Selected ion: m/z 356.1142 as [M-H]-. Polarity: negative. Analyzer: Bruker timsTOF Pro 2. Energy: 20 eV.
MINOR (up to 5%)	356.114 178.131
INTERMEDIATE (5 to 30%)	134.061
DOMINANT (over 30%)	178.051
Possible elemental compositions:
C19H19NO6 (+0.7 ppm), C14H20ClN5O4 (+3.1 ppm), C13H20F4N3O2P (-4.1 ppm), C15H18F3N5S (-5.7 ppm), C10H22ClFN7O2P (-8.5 ppm); 75 CHNOPSFCl formulas within 10 ppm
Give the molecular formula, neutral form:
C19H19NO6
Precursor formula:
C19H18NO6-
Main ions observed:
178.051 C9H8NO3-; 134.061 C8H8NO-
Inferred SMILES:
COc1ccc(CC(=O)N2CC(C(=O)O)Oc3ccccc32)cc1OC
